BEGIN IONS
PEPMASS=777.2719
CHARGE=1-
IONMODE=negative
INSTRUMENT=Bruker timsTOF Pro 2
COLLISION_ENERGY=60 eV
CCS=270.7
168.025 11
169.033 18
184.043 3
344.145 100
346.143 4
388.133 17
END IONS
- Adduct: [2M-H]-
- State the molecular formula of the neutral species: C19H23N3O4S
- Fragment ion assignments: 184.043 C8H10NO2S-
- Structure, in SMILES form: Cc1ccc(S(=O)(=O)N2CCN(Cc3ncccc3C(=O)O)CC2)cc1C
